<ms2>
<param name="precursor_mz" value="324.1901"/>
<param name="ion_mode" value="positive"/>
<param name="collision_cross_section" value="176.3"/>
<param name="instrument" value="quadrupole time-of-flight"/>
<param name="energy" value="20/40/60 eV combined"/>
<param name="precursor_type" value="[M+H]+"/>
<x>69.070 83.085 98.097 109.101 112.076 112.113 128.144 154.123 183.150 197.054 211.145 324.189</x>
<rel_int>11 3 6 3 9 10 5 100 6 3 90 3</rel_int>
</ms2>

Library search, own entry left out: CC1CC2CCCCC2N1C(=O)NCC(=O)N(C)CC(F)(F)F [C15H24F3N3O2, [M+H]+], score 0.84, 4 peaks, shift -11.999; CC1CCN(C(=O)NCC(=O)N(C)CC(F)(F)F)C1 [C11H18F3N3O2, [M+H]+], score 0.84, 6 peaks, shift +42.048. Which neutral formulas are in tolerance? C16H28ClF2NO (+0.2 ppm), C14H24F3N3O2 (+2.4 ppm), C11H25N5O6 (+7.2 ppm); 24 CHNOPSFCl formulas within 10 ppm. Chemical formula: C14H24F3N3O2. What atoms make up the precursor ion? C14H25F3N3O2+. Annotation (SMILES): N(C)(CC(F)(F)F)C(=O)CNC(=O)N1CCC(C(C)C)CC1. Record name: N-methyl-2-{[4-(propan-2-yl)piperidine-1-carbonyl]amino}-N-(2,2,2-trifluoroethyl)acetamide.
